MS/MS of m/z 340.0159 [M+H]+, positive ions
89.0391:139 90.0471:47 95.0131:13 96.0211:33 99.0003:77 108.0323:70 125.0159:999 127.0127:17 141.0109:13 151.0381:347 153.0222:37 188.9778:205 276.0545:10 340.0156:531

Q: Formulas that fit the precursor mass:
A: C13H10ClN3O4S (+1.7 ppm), C10H7FN7O2PS (-5.1 ppm), C13H10ClF4NOS (-6.3 ppm), C11H9ClF3N3O2S (+8.9 ppm); 108 CHNOPSFCl formulas within 10 ppm
Q: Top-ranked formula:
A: C13H10ClN3O4S
Q: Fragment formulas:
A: 188.9778 C7H6ClO2S+; 125.0159 C7H6Cl+; 89.0391 C7H5+
Q: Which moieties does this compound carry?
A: sulfonamide; benzene ring; furan; aryl chloride
Q: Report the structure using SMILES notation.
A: Cc1c(Cl)cccc1S(=O)(=O)Nc1nnc(-c2ccco2)o1
Q: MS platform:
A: Bruker timsTOF Pro 2
Q: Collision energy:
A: stepped 20/40/60 eV
Q: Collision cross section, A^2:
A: 171.7
